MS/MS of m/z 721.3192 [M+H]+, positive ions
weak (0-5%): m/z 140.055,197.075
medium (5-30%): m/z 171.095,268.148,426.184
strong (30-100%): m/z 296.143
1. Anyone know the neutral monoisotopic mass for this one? 720.3128
2. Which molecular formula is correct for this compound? C37H48N6O5S2
3. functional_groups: amide; alcohol; urea; carbamate; benzene ring; thiazole
4. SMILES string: CC(C)c1nc(CN(C)C(=O)NC(C(=O)NC(Cc2ccccc2)CC(O)C(Cc2ccccc2)NC(=O)OCc2cncs2)C(C)C)cs1
5. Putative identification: ritonavir
6. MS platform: Orbitrap ID-X
7. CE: 15% (normalized)
